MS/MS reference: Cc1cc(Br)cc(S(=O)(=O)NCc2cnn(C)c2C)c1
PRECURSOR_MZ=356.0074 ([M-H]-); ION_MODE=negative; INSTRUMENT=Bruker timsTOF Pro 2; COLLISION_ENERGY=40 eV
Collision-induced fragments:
247.9393   100%; 78.9196   34%; 183.9763   5%
CCS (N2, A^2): 171.3
